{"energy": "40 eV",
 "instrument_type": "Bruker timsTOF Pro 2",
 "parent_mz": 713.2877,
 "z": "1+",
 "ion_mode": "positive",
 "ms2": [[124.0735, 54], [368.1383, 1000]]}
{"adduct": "[2M+Na]+", "formula": "C18H20FN3O3", "precursor_ion": "C36H40F2N6NaO6+", "smiles": "O=C(NCc1ccc(Oc2cccnc2)c(F)c1)N1CCCC1CO"}
